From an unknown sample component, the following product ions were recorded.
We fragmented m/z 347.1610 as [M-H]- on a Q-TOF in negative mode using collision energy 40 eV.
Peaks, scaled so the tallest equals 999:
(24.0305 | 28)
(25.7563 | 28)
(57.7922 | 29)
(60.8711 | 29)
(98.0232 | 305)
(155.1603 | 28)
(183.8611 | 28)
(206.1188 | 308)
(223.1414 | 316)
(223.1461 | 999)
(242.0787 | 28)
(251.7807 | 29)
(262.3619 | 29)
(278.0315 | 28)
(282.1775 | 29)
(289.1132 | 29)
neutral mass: 348.1685
fragments: 223.1461 C12H19N2O2-; 206.1188 C12H16NO2-
formula: C18H24N2O5
groups: carboxylic acid; amide; lactam; furan
smiles: O=C(NCc1ccc(C(=O)O)o1)C1CC(=O)N(C2CCCCCC2)C1
